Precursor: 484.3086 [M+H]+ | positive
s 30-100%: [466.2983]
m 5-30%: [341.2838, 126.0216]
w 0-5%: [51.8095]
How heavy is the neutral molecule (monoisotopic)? 483.3018
Deduce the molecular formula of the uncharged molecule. C26H45NO5S
Major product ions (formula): 466.2983 C26H44NO4S+; 341.2838 C24H37O+; 126.0216 C2H8NO3S+
Assigned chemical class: Lipids and lipid-like molecules / Steroids and steroid derivatives
What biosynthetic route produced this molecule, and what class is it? Terpenoids > Steroids > Cholane steroids
Exam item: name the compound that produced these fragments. Taurolithocholic acid
Elucidated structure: CC(CCC(=O)NCCS(=O)(=O)O)C1CCC2C3CCC4CC(O)CCC4(C)C3CCC12C
Taxa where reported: Homo sapiens
MS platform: Orbitrap ID-X
Energy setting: NCE 15
